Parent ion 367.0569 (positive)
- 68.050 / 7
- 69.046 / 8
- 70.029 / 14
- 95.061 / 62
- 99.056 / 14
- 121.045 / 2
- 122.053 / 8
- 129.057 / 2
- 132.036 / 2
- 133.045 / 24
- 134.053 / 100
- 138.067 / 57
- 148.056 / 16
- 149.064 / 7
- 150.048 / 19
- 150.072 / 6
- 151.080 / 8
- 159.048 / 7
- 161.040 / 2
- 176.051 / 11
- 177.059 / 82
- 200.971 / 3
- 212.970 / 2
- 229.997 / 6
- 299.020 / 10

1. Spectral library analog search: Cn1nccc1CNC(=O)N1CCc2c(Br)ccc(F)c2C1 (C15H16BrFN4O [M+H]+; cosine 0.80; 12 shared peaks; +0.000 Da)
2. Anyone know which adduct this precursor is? [M+H]+
3. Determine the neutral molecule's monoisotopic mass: 366.0492
4. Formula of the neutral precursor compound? C15H16BrFN4O
5. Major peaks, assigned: 148.056 C9H7FN+; 138.067 C6H8N3O+; 134.053 C9H7F+; 133.045 C9H6F+; 95.061 C5H7N2+
6. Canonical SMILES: O=C(NCCn1cccn1)N1CCc2c(Br)ccc(F)c2C1
7. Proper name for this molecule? 5-bromo-8-fluoro-N-[2-(1H-pyrazol-1-yl)ethyl]-1,2,3,4-tetrahydroisoquinoline-2-carboxamide
8. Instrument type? Bruker timsTOF Pro 2
9. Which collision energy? 60 eV
10. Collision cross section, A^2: 177.3
